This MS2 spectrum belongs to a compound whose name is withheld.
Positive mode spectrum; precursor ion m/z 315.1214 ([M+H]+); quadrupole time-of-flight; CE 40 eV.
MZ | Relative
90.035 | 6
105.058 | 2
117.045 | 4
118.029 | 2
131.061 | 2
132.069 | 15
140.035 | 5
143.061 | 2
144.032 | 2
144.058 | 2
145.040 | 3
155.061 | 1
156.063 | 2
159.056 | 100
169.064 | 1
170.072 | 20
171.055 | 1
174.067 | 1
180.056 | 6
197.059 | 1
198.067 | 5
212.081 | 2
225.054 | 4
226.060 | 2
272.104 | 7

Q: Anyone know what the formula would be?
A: C14H14N6O3
Q: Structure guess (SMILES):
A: COCc1cc(C(=O)Nc2cccc(-c3nnnn3C)c2)no1
